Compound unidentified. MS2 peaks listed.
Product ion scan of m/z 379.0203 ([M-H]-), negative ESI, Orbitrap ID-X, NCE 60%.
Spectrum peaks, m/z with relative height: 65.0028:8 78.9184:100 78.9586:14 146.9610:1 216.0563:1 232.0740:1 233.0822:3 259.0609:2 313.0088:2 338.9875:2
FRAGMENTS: 78.9184 Br-; 65.0028 C4HO-
FORMULA: C18H13BrN4O
GROUPS: amide; aniline nitrogen; benzene ring; pyrimidine; aryl bromide; alkyne
SMILES: CC#CC(=O)Nc1ccc2ncnc(Nc3cccc(Br)c3)c2c1
